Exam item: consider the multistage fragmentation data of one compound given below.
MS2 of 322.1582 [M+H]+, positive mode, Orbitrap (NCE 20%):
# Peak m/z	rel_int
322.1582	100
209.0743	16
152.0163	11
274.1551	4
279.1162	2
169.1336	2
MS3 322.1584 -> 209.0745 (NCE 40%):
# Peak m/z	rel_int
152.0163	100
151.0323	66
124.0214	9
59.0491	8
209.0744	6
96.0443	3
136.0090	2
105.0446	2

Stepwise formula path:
C16H24N3O2S+ -(C6H11NO)-> C10H13N2OS+
Composition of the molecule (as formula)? C16H23N3O2S. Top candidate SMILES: CSc1ncccc1C(=O)N1CCCN(C2CCOC2)CC1.
